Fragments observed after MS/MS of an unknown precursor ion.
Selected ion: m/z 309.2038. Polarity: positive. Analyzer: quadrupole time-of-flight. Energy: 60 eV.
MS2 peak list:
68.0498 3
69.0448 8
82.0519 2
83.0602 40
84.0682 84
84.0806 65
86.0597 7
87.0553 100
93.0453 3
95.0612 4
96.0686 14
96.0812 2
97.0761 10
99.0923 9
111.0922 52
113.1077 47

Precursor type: [M+H]+. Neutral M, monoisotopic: 308.1961. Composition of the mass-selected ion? C14H25N6O2+. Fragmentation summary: 87.0553 C3H7N2O+; 84.0806 C5H10N+; 84.0682 C4H8N2+. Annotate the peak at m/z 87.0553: C3H7N2O+. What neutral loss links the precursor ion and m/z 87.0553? C11H18N4O. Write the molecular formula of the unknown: C14H24N6O2. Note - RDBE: 6. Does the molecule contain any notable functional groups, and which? amide, tertiary amine, urea, piperazine, imidazole. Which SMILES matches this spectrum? CCN1CCN(C(=O)NCCNC(C)=O)CC1c1ncc[nH]1.
